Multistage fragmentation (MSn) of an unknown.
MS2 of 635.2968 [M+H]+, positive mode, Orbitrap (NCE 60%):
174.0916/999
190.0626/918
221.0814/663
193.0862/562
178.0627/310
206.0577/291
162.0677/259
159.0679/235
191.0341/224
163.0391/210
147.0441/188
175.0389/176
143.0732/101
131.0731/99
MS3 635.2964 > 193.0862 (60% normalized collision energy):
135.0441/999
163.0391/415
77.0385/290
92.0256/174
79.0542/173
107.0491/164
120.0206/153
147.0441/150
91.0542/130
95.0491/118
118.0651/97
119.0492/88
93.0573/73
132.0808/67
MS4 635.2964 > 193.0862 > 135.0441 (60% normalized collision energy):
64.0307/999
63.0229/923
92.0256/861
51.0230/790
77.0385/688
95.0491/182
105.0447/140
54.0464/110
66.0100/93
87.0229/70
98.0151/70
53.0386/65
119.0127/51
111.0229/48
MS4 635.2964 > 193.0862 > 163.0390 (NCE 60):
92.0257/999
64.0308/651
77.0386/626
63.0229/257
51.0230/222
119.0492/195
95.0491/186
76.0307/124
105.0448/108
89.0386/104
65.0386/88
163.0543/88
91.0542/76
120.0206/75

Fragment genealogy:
C35H43N2O9+ -(C24H30N2O6)-> C11H13O3+ -(C3H6O)-> C8H7O2+
C35H43N2O9+ -(C24H30N2O6)-> C11H13O3+ -(C2H6)-> C9H7O3+
Formula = C35H42N2O9
Np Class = Alkaloids / Tryptophan alkaloids
Smiles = COC(=O)C1C2CC3c4[nH]c5cc(OC)ccc5c4CCN3CC2CC(OC(=O)C=Cc2cc(OC)c(OC)c(OC)c2)C1OC
Name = rescinnamine
Main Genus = Rauvolfia
